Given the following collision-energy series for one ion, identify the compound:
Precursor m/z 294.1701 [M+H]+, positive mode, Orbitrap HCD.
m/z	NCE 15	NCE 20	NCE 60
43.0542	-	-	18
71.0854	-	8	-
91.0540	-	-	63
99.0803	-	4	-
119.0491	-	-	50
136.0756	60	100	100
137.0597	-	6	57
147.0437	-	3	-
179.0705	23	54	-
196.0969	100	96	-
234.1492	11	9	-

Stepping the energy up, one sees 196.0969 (C10H14NO3+) lose its lead to 136.0756 (C8H10NO+).
FRAGMENTS	234.1492 C14H20NO2+, 196.0969 C10H14NO3+, 179.0705 C10H11O3+, 137.0597 C8H9O2+, 136.0756 C8H10NO+, 119.0491 C8H7O+, 91.0540 C7H7+, 43.0542 C3H7+
FORMULA	C16H23NO4
SMILES	CCCCCC(=O)NC(Cc1ccc(O)cc1)C(=O)OC
NAME	Defensamide
